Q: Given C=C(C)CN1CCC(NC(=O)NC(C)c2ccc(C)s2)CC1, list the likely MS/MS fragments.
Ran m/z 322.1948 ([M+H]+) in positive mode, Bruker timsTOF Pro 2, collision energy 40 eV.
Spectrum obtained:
strong (>30%): 125.0422 [C7H9S+]
medium (5-30%): 97.0107 [C5H5S+] 138.1284 [C9H16N+] 181.1341 [C10H17N2O+]
weak (<5%): 84.0803 [C5H10N+] 91.0542 [C7H7+]
Ion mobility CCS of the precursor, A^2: 177.7
